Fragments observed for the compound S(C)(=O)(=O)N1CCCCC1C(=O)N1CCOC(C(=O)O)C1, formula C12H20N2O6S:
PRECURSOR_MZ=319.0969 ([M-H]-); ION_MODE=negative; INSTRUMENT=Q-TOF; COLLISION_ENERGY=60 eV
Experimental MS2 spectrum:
78.9871 <999> "CH3O2S-";
63.9633 <765> "O2S-";
130.0502 <296> "C5H8NO3-";
128.0715 <134> "C6H10NO2-";
188.0418 <68>;
153.1048 <66> "C8H13N2O-";
169.0985 <44> "C8H13N2O2-";
76.9701 <34> "CHO2S-"
Ion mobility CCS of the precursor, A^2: 169.3
